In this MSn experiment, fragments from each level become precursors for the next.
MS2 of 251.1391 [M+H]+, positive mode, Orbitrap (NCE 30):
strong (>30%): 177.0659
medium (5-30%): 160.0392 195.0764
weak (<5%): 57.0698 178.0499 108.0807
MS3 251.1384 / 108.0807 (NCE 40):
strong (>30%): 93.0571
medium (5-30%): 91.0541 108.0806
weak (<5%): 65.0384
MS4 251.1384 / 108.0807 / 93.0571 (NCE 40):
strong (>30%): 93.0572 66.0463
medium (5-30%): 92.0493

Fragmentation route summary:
C13H19N2O3+, minus C6H9NO3 gives C7H10N+, minus CH3 gives C6H7N+
Formula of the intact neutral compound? C13H18N2O3. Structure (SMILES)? N(C(=O)Nc1cc(C(=O)O)ccc1C)C(C)(C)C.
